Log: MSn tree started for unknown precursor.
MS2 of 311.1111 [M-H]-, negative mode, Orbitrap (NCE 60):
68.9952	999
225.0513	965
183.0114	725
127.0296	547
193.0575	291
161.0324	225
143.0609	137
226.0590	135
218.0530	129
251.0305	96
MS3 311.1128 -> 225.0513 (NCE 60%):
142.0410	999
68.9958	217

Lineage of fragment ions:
C14H14F3N4O- -(C4H8NO)-> C10H6F3N3-
1. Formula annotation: C14H15F3N4O
2. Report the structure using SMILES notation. C(C)NC(=O)CN(C)c1nc(C(F)(F)F)nc2ccccc12
